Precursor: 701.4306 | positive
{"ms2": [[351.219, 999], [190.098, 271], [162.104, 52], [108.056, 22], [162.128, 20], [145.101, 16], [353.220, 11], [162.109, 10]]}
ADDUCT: [2M+H]+
NEUTRAL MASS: 350.2107
FORMULA: C21H26N4O
RDBE: 11
GROUPS: amide, benzene ring, piperidine, pyrrolidine
SMILES: CC1CC(c2ccccc2)N(C(=O)C2CCN(c3cnccn3)CC2)C1
INSTRUMENT: Bruker timsTOF Pro 2
COLLISION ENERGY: 20/40/60 eV combined
CCS: 265.8
